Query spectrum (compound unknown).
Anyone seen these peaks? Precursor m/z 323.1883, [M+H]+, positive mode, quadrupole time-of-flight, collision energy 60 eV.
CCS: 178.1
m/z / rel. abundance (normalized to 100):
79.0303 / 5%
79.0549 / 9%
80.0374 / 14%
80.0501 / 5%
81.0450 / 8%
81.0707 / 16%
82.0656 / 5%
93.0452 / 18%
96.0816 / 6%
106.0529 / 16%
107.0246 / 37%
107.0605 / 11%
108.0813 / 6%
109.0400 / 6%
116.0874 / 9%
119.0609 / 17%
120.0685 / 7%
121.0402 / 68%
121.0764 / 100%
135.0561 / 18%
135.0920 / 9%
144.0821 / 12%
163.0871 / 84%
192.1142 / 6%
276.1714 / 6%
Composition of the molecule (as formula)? C16H23FN4O2
Structural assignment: NC(=O)C(F)C1CCN(C(=O)c2cnc3n2CCCCC3)CC1
